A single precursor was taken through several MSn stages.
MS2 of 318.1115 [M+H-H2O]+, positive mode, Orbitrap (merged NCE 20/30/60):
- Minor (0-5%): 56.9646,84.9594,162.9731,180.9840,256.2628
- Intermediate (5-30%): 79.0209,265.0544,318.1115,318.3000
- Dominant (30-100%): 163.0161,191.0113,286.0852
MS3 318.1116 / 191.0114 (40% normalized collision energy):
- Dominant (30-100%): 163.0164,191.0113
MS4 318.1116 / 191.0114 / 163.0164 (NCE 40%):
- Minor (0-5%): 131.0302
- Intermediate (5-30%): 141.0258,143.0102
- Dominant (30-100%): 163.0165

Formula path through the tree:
C15H16F4NO2+, minus C7H13NO gives C8H3F4O+, minus CO gives C7H3F4+
FORMULA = C15H17F4NO3
NAME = 1-[2-fluoro-5-(trifluoromethyl)benzoyl]-4-(methoxymethyl)piperidin-4-ol
SMILES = COCC1(O)CCN(C(=O)c2cc(C(F)(F)F)ccc2F)CC1
